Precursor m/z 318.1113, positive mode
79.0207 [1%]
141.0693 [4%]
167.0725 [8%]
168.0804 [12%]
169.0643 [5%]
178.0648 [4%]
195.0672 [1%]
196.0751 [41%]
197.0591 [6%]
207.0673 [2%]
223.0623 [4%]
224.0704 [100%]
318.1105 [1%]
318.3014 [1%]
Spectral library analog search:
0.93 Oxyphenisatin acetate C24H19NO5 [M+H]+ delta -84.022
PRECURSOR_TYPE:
[M+H]+
Formula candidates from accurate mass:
C7H18Cl2FN9 (-1.9 ppm), C13H20FN3OS2 (+2.7 ppm), C10H16ClF4N5 (+3.1 ppm), C20H15NO3 (-3.7 ppm); 28 CHNOPSFCl formulas within 5 ppm
What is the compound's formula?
C20H15NO3
Fragment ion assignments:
224.0704 C14H10NO2+, 196.0751 C13H10NO+, 168.0804 C12H10N+
Compound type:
Organoheterocyclic compounds > Indoles and derivatives > Indolines
Deduced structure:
O=C1Nc2ccccc2C1(c1ccc(O)cc1)c1ccc(O)cc1
Molecule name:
Oxyphenisatin
MS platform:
Orbitrap ID-X
Which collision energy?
NCE 15/20/60 merged
